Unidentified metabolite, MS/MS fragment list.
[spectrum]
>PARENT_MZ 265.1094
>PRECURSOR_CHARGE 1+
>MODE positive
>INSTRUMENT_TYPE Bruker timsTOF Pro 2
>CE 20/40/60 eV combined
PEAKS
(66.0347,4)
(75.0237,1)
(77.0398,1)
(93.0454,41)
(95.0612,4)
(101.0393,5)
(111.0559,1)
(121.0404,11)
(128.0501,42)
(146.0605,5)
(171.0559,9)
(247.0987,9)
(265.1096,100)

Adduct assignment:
[M+H]+
Top-ranked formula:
C15H12N4O
Predicted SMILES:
Cc1cnc(C(=O)Nc2ccc3ccccc3n2)cn1
Compound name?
5-methyl-N-(quinolin-2-yl)pyrazine-2-carboxamide
